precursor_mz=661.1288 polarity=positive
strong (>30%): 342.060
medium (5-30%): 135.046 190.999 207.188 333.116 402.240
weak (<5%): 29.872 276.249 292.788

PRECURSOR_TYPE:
[2M+Na]+
Which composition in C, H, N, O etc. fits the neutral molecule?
C13H15F2NO4S
Molecular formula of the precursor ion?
C26H30F4N2NaO8S2+
RDBE:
6
Report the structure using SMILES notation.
O=S(=O)(NC1CCC(C(=O)O)C1)c1ccc(C)c(F)c1F
MS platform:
Bruker timsTOF Pro 2
CE:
60 eV
CCS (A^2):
241.6
